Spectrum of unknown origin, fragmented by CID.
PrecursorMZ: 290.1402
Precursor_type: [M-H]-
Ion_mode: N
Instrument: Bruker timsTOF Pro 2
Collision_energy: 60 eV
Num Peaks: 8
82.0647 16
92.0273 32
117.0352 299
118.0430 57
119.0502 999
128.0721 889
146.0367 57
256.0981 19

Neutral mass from [M-H]-: 290.1402 + 1.0073 = 291.1475 Da.
17 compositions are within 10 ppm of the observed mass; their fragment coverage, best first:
C16H21NO4 +1.4 ppm, 99%
C14H18FN5O -7.1 ppm, 99%
C9H21N7O2S -0.9 ppm, 84%
C10H22N5O3P +5.0 ppm, 84%
C9H18FN7O3 +6.7 ppm, 84%
Tie-break: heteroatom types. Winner C16H21NO4 (+1.4 ppm, RDBE 7); runner-up C14H18FN5O needs more element kinds.
Breaking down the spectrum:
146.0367 C9H6O2-, loss of C7H14NO2
128.0721 C6H10NO2-, loss of C10H10O2
119.0502 C8H7O-, loss of C8H13NO3
118.0430 C8H6O-, loss of C8H14NO3
117.0352 C8H5O-, loss of C8H15NO3
Substructure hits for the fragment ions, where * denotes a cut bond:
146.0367 *Oc1ccc(CCC(*)=O)cc1
128.0721 *N1CCCCC1C(=O)O
119.0502 *Cc1ccc(OC)cc1
118.0430 *CCc1ccc(O*)cc1
Final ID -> C1CCCN(C(=O)CCc2ccc(OC)cc2)C1C(=O)O | C16H21NO4
Remember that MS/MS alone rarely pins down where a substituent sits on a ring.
